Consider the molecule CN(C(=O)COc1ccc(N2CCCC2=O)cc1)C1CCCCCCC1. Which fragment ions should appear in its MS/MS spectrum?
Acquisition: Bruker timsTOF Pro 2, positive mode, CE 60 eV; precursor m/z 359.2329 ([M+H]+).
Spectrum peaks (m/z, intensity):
69.0341	10
122.0610	100
148.0768	5
160.0767	17
162.0924	12
176.0713	12
177.0789	14
190.0872	11
